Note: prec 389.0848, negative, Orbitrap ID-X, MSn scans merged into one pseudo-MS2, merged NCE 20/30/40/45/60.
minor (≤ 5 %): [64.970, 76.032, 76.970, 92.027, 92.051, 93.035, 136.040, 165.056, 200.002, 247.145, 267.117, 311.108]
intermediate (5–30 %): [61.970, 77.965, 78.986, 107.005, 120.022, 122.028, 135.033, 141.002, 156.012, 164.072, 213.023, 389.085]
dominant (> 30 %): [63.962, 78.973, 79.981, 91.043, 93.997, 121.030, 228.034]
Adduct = [M-H]-
Formula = C15H22N2O6S2
Smiles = CCOC(=O)c1cccc(S(=O)(=O)N2CCCC(NS(C)(=O)=O)C2)c1
